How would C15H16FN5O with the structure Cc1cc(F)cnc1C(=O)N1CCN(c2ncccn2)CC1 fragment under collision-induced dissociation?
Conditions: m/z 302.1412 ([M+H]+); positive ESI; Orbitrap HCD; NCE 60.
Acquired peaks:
83.0289 5
110.0398 7 C6H5FN+
122.0711 4 C6H8N3+
128.0504 100
137.0509 9 C7H6FN2+
156.0455 7
181.0774 3 C9H10FN2O+
